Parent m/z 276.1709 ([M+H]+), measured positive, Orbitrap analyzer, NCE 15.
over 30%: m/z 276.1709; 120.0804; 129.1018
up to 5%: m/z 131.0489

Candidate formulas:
C15H21N3O2 (+0.9 ppm), C8H21N9S (-1.6 ppm), C12H22FN3O3 (-3.3 ppm), C10H22ClN7 (+4.0 ppm)
What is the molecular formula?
C15H21N3O2
Composition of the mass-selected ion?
C15H22N3O2+
Please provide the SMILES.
CC(=O)N1CCN(C(=O)C(N)Cc2ccccc2)CC1
